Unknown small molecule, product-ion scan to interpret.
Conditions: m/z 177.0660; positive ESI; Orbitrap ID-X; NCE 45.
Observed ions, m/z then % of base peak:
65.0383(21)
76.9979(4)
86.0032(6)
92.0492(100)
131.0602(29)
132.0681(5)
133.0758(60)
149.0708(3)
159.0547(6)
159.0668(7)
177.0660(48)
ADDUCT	[M+H]+
NEUTRAL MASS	176.0586
PRECURSOR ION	C9H9N2O2+
FRAGMENTS	159.0547 C9H7N2O+, 149.0708 C8H9N2O+, 133.0758 C8H9N2+, 132.0681 C8H8N2+, 131.0602 C8H7N2+
FORMULA	C9H8N2O2
SMILES	Cc1nc2ccc(C(=O)O)cc2[nH]1
